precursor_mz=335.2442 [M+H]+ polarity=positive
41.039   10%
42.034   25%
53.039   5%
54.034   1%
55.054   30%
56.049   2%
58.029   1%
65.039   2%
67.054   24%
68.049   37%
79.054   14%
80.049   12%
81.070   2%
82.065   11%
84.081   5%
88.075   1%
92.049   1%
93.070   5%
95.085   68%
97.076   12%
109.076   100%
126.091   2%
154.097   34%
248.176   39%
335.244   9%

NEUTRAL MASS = 334.2369
FORMULA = C18H30N4O2
NEUTRAL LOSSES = C4H9NO (morpholine) to 248.176
SMILES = Cc1cc(C)n(CC(=O)NCC2(N3CCOCC3)CCCCC2)n1
INSTRUMENT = Orbitrap ID-X, MSn scans merged into one pseudo-MS2
COLLISION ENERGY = merged NCE 20/30/40/60
